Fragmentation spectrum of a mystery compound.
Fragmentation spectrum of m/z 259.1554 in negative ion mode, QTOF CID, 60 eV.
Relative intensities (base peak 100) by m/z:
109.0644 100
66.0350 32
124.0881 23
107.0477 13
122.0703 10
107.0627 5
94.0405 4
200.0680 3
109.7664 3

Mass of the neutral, [M-H]- basis: 259.1554 + 1.0073 = 260.1627 Da
7 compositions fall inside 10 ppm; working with C14H20N4O (-4.0 ppm; RDBE 7).
Fragment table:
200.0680 C10H8N4O-, loss of C4H11
124.0881 C6H10N3-, loss of C8H9NO
122.0703 C6H8N3-, loss of C8H11NO
107.0477 C7H7O-, loss of C7H12N4
94.0405 C4H4N3-, loss of C10H15NO
66.0350 C4H4N-, loss of C10H15N3O
Fragment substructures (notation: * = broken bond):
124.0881 *Nc1cc(CC)nn1C
122.0703 *Nc1cc(CC)nn1C
94.0405 *Nc1cc(*)nn1C
66.0350 *c1cccn1*
This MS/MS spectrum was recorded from CCc1cc(NC(=O)c2cccn2C(C)C)n(C)n1, which has the formula C14H20N4O.
